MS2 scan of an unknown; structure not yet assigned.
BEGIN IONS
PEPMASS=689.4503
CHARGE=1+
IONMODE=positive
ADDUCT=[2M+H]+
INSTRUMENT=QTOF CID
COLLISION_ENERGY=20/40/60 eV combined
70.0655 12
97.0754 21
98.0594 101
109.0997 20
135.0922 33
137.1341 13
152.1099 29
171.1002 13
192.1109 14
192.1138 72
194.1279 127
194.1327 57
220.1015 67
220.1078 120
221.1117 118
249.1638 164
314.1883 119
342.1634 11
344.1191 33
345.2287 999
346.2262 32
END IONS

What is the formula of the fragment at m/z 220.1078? C11H14N3O2+
Neutral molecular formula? C19H28N4O2
What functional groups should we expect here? amide; lactam; pyrazole
Elucidated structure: Cc1c(C2C(C(=O)NCCC3=CCCCC3)CC(=O)N2C)cnn1C
